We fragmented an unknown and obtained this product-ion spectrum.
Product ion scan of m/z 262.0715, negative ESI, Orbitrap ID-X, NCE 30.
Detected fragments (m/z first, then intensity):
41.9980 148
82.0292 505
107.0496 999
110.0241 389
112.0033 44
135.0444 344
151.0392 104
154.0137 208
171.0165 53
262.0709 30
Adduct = [M-H]-
Formula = C13H13NO5
Smiles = O=C(O)C1CCC(=O)N1C(=O)OCc1ccccc1
